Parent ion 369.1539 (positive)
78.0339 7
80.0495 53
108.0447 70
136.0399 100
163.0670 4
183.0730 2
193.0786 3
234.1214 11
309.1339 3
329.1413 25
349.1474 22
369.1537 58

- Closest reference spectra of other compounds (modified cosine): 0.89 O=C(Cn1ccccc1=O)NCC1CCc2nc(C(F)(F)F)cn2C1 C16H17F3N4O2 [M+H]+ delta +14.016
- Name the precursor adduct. [M+H]+
- Candidate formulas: C17H19F3N4O2 (+1.7 ppm), C17H22F2N4OS (-4.4 ppm), C11H21F5N4O4 (-4.5 ppm), C19H22F2O5 (+8.4 ppm); 89 CHNOPSFCl formulas within 10 ppm
- Which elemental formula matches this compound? C17H19F3N4O2
- Neutral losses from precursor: FH (hydrogen fluoride) to 349.1474
- Note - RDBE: 9
- Structure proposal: CN(CC1CCc2nc(C(F)(F)F)cn2C1)C(=O)Cn1ccccc1=O
- Instrument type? Bruker timsTOF Pro 2
- Which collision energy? stepped 20/40/60 eV
- CCS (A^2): 169.8
